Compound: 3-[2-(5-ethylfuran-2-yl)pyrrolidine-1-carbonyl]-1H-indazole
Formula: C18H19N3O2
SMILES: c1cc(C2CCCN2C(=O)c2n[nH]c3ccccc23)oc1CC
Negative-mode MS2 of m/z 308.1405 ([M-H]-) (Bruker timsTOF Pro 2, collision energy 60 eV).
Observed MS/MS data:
pic 88.0319 intensité 36 "C7H4-"; pic 90.0345 intensité 5; pic 106.0664 intensité 33 "C7H8N-"; pic 108.0821 intensité 40 "C7H10N-"; pic 115.0295 intensité 5 "C7H3N2-"; pic 116.0262 intensité 38; pic 117.0459 intensité 100 "C7H5N2-"; pic 122.0593 intensité 5 "C7H8NO-"; pic 142.0404 intensité 11 "C8H4N3-"; pic 144.0820 intensité 5 "C10H10N-"; pic 146.0957 intensité 3 "C10H12N-"; pic 164.1079 intensité 11 "C10H14NO-"
